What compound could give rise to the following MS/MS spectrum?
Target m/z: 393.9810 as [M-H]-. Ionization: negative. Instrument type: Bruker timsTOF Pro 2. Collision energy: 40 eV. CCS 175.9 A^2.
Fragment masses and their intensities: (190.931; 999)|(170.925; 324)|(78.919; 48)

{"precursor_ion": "C16H8BrF3N3O-", "formula": "C16H9BrF3N3O", "smiles": "O=C(Nc1ccnn1-c1cccc(F)c1)c1c(F)cc(Br)cc1F", "name": "4-bromo-2,6-difluoro-N-[1-(3-fluorophenyl)-1H-pyrazol-5-yl]benzamide"}
